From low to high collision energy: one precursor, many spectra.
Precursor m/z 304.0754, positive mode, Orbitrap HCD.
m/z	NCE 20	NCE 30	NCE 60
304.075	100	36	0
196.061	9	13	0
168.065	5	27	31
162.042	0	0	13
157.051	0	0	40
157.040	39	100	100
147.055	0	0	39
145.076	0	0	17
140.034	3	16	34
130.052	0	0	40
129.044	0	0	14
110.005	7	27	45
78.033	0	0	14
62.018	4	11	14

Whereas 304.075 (C14H14N3O3S+) is the most intense fragment under gentle conditions, 157.040 (C9H5N2O+) prevails under harsh ones.
Question: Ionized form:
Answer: [M+H]+
Question: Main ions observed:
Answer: 157.040 C9H5N2O+, 130.052 C8H6N2+, 129.044 C8H5N2+, 78.033 C5H4N+, 62.018 C2H6S+
Question: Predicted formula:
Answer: C14H13N3O3S
Question: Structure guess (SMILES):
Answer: O=C(c1ccc2nccnc2c1)N1CC2CC1CS2(=O)=O
